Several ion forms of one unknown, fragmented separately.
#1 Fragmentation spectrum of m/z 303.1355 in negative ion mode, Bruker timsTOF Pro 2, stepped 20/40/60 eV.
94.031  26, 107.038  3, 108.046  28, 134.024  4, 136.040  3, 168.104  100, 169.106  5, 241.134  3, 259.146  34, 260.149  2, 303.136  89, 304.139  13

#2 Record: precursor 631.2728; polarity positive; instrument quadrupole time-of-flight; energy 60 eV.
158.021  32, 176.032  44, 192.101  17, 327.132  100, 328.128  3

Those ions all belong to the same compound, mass 304.1428 from 303.1355 as [M-H]-; 304.1418 from 631.2728 as [2M+Na]+.
Which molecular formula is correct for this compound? C16H20N2O4
Which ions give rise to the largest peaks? from the [2M+Na]+ precursor, 327.132 C16H20N2NaO4+, 192.101 C9H15NNaO2+, 176.032 C7H7NNaO3+, 158.021 C7H5NNaO2+
Substance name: 1-[2-(2-oxo-1,2-dihydropyridin-1-yl)acetyl]-octahydro-1H-indole-2-carboxylic acid
Top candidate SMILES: O=C(O)C1CC2CCCCC2N1C(=O)Cn1ccccc1=O
